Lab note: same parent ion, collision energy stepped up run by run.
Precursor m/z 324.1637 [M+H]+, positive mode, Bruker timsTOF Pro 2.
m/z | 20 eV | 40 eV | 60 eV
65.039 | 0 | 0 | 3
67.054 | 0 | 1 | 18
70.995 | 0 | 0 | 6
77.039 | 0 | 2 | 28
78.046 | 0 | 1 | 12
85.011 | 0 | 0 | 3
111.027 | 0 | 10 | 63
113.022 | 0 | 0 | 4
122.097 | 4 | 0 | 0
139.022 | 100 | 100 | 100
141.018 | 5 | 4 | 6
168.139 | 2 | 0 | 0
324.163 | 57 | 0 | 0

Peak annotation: 139.022 C7H7OS+, 111.027 C6H7S+, 78.046 C6H6+, 77.039 C6H5+, 67.054 C5H7+
State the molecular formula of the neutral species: C17H25NO3S
Compound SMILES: CCOC1CC(O)C12CCN(C(=O)c1cc(C)sc1C)CC2
